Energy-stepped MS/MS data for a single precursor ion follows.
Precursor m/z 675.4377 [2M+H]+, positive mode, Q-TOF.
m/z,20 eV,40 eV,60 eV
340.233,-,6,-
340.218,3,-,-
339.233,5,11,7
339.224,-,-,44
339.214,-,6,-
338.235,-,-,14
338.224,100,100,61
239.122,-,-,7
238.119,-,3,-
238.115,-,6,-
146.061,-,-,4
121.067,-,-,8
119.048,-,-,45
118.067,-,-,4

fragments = 338.224 C21H28N3O+, 119.048 C8H7O+
formula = C21H27N3O
smiles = Cc1cccc(C(=O)Nc2ccc(CCN3CCN(C)CC3)cc2)c1
name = 3-methyl-N-{4-[2-(4-methylpiperazin-1-yl)ethyl]phenyl}benzamide
